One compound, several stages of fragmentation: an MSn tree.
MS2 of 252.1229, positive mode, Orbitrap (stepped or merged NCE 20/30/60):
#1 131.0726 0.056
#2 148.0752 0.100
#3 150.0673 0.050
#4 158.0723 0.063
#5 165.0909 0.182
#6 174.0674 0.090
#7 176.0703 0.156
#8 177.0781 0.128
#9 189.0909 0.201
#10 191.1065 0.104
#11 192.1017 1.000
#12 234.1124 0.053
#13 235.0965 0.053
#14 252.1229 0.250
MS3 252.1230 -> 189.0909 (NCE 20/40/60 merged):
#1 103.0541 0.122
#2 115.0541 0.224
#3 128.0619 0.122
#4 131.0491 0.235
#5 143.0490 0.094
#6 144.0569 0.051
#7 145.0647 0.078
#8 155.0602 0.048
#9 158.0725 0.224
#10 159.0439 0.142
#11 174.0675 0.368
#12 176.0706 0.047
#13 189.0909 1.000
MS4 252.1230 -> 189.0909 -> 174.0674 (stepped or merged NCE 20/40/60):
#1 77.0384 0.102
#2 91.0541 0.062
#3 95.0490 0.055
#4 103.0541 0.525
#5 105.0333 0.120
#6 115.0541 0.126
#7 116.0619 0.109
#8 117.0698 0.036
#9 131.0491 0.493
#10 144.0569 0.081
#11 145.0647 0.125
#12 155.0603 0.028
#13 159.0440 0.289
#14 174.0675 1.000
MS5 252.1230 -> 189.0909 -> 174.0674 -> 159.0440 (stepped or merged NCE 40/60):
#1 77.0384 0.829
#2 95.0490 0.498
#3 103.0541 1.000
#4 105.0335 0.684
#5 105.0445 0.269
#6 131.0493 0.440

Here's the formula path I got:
C13H18NO4+ -(CH5NO2)-> C12H13O2+ -(CH3)-> C11H10O2+ -(CH3)-> C10H7O2+
{"adduct": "[M+H]+", "formula": "C13H17NO4", "smiles": "COc1cc2c(cc1OC)C(CC(=O)O)NCC2"}
